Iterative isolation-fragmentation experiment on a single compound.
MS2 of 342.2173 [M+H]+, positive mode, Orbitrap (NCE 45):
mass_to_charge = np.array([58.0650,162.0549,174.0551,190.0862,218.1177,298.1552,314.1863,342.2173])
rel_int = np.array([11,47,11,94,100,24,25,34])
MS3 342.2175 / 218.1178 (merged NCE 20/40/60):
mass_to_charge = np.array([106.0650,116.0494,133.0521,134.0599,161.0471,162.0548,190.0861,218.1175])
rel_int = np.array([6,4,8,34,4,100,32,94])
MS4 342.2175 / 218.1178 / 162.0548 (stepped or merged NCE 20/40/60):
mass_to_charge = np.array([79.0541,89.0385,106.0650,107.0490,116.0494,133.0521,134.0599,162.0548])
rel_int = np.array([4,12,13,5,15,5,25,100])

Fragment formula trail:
C20H28N3O2+, minus C7H12N2 gives C13H16NO2+, minus C4H8 gives C9H8NO2+
FORMULA	C20H27N3O2
SMILES	CCOc1cc2nccc(N3CC4CN(C)CC4C3)c2cc1OCC
